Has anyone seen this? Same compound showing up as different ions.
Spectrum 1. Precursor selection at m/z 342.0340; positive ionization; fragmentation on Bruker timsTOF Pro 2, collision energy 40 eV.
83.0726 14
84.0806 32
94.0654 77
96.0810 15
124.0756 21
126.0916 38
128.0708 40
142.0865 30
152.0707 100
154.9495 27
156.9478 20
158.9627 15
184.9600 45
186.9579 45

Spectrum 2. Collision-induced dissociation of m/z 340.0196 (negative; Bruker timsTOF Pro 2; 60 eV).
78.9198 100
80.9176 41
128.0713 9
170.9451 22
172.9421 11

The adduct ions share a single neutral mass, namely 341.0267 from 342.0340 as [M+H]+, 341.0269 from 340.0196 as [M-H]-.
Question: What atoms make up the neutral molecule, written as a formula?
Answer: C14H16BrNO4
Question: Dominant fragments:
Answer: from the [M+H]+ precursor, 184.9600 C7H6BrO+, 152.0707 C8H10NO2+, 128.0708 C6H10NO2+, 126.0916 C7H12NO+, 94.0654 C6H8N+
Question: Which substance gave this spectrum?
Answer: 1-[2-(3-bromophenoxy)acetyl]piperidine-3-carboxylic acid
Question: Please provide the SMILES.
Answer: O=C(O)C1CCCN(C(=O)COc2cccc(Br)c2)C1
